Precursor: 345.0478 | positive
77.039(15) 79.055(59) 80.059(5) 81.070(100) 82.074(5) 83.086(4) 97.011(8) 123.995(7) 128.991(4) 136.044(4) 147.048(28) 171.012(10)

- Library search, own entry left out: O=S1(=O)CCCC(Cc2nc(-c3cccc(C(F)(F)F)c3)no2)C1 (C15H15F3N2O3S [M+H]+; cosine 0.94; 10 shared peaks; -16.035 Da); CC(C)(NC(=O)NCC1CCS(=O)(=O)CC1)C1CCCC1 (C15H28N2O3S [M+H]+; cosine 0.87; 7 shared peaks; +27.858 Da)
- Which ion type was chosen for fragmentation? [M+H]+
- Uncharged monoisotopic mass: 344.0398
- Possible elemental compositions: C11H9FN4O8 (+0.2 ppm), C14H14ClFN2O3S (+2.2 ppm), C12H10F2N4O4S (+4.2 ppm), C9H14F2N4O4S2 (-5.6 ppm), C14H9ClN6O3 (-5.6 ppm); 136 CHNOPSFCl formulas within 10 ppm
- Which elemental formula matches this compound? C14H14ClFN2O3S
- Deduced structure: O=S1(=O)CCCC(Cc2nc(-c3ccc(Cl)cc3F)no2)C1
- Instrument: Bruker timsTOF Pro 2
- Collision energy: 60 eV
- CCS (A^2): 171.4
